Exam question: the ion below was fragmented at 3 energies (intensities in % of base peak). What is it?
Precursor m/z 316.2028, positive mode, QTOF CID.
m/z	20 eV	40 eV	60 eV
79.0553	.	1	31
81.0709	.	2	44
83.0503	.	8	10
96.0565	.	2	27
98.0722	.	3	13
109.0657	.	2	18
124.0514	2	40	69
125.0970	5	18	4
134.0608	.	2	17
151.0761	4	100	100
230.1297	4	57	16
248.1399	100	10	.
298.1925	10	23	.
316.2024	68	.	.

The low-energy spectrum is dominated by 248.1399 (C13H18N3O2+), the high-energy spectrum by 151.0761 (C9H11O2+).
{"adduct": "[M+H]+", "formula": "C18H25N3O2", "smiles": "Cc1oc(C(C)C)cc1C(=O)Nc1cc(C)n(C(C)C2CC2)n1"}
